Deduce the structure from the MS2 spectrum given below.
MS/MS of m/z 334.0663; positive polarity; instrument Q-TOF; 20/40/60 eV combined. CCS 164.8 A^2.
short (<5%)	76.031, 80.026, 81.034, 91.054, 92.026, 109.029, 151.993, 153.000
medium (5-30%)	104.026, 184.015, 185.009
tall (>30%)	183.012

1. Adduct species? [M+H]+
2. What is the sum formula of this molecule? C15H12FN3O3S
3. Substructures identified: amide, benzene ring, imidazole, aryl fluoride
4. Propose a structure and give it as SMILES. CS(=O)(=O)c1ccccc1C(=O)Nc1nc2c(F)cccc2[nH]1
